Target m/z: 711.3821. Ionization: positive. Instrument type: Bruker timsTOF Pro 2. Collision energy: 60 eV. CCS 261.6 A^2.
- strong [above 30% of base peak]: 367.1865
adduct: [2M+Na]+
formula: C17H24N6O2
